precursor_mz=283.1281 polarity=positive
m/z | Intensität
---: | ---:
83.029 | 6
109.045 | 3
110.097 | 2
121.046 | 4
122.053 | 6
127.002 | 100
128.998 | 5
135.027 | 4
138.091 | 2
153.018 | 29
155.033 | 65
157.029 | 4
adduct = [M+H]+
neutral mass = 282.1202
candidate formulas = C14H19FN2OS (+2.2 ppm), C12H21F2O3P (+4.2 ppm), C11H17F3N2O3 (+6.0 ppm), C17H18N2S (+6.2 ppm); 25 CHNOPSFCl formulas within 10 ppm
formula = C14H19FN2OS
fragments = 155.033 C8H8FS+; 153.018 C8H6FS+; 127.002 C6H4FS+; 109.045 C7H6F+
smiles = NC(=O)C1CCN(CCSc2ccccc2F)CC1
instrument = Bruker timsTOF Pro 2
collision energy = 40 eV
ccs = 161.6
